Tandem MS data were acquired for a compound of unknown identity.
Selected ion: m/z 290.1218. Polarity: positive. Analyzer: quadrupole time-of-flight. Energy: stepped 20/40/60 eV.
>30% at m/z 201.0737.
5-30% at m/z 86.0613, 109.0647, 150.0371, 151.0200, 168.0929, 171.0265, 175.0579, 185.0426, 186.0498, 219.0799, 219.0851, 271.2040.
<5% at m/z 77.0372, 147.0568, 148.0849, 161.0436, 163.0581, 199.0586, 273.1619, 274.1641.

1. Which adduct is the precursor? [M+H-NH3]+
2. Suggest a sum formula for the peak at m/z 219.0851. C13H15OS+
3. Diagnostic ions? 77.0372 = phenyl
4. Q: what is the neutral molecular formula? C16H22N2O2S
5. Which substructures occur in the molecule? amide; thioether; benzene ring
6. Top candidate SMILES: Cc1ccc(SC2CCCC2)c(C(=O)NC(C)C(N)=O)c1
7. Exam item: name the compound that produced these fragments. (2S)-2-{[2-(cyclopentylsulfanyl)-5-methylphenyl]formamido}propanamide
